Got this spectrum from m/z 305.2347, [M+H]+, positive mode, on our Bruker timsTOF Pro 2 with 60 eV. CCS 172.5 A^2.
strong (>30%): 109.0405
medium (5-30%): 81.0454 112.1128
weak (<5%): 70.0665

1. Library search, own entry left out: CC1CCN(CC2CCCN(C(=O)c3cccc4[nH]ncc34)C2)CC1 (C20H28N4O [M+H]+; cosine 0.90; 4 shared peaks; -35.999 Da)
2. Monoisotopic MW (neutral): 304.2263
3. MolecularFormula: C17H28N4O
4. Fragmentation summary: 112.1128 C7H14N+, 109.0405 C5H5N2O+, 81.0454 C4H5N2+
5. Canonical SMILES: CC1CCN(CC2CCCN(C(=O)c3cncn3C)C2)CC1
